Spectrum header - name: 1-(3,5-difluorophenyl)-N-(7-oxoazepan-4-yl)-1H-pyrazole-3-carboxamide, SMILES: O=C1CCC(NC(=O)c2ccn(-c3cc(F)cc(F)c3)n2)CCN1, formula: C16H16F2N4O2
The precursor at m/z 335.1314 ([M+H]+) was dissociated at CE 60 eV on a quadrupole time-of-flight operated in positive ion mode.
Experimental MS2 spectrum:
m/z 84.044:315 125.021:211 132.025:226 152.030:643 159.036:405 168.055:99 178.034:182 207.038:1000
